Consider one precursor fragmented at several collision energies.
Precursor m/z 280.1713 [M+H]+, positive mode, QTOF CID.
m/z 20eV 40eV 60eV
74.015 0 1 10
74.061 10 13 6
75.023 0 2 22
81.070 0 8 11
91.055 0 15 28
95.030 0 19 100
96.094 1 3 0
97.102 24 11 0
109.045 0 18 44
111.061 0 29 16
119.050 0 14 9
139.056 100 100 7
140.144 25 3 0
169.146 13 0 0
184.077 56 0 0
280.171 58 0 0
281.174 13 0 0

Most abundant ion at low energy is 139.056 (C8H8FO+); at high energy it is 95.030 (C6H4F+).
FRAGMENTS: 184.077 C9H11FNO2+, 169.146 C10H19NO+, 140.144 C9H18N+, 139.056 C8H8FO+, 119.050 C8H7O+, 111.061 C7H8F+, 109.045 C7H6F+, 97.102 C7H13+
FORMULA: C16H22FNO2
SMILES: CC(Oc1ccc(F)cc1)C(=O)NC1CCCCC1C
NAME: 2-(4-fluorophenoxy)-N-(2-methylcyclohexyl)propanamide
